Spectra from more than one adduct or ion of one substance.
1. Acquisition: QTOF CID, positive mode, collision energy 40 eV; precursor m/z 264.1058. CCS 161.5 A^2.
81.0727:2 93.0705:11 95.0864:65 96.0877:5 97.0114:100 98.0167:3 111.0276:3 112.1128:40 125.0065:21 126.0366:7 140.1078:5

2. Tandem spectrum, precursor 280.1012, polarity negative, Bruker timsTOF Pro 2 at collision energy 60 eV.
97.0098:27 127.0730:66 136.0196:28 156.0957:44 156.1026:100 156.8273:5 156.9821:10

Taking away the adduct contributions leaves 281.1091 from 264.1058 as [M+H-H2O]+; 281.1085 from 280.1012 as [M-H]-.
{"formula": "C14H19NO3S", "fragments": "from the [M+H-H2O]+ precursor, 125.0065 C6H5OS+; 112.1128 C7H14N+; 97.0114 C5H5S+; 95.0864 C7H11+; 93.0705 C7H9+", "smiles": "O=C(Cc1ccsc1)NCC1(C(=O)O)CCCCC1"}
